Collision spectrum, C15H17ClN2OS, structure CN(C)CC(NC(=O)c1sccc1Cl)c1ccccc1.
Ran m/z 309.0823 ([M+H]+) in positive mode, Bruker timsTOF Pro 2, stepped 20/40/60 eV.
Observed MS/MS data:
tall [>30%] at m/z 264.025; 144.951.
medium [5-30%] at m/z 309.083; 148.112; 133.089; 132.081; 103.054; 91.055.
Ion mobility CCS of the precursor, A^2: 170.8
